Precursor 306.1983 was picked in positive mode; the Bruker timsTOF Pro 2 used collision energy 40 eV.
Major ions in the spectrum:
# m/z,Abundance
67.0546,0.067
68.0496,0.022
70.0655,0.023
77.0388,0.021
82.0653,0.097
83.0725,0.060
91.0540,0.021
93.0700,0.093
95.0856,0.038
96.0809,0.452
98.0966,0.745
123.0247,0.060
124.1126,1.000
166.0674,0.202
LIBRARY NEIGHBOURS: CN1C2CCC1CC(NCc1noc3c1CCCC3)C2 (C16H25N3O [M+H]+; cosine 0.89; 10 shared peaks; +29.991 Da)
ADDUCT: [M+H]+
FORMULA: C17H24FN3O
PRECURSOR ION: C17H25FN3O+
DIAGNOSTIC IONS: 70.0655 = pyrrolinium (proline/pyrrolidine immonium)
SMILES: CN1C2CCC1CC(NCCNC(=O)c1ccccc1F)C2
